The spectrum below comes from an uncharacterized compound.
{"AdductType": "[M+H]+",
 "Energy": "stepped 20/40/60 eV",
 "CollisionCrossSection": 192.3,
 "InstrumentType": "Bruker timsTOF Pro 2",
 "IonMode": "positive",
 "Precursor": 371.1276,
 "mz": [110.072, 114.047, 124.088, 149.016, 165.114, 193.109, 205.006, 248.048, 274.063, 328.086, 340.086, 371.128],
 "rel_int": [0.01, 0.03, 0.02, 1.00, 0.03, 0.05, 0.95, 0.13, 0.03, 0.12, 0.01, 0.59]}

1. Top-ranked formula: C19H19ClN4O2
2. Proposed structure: Cn1cc(N2CCN(C(=O)c3ccc(-c4ccccc4Cl)o3)CC2)cn1
